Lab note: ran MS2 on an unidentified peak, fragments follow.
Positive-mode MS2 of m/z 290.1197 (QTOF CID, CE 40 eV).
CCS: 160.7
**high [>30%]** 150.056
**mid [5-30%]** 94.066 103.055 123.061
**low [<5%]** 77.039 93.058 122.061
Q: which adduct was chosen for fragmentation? [M+H]+
Which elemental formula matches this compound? C16H16FNO3
Elucidated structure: Cc1cc(C)c(C(=O)OCCc2ccccc2F)c(=O)[nH]1
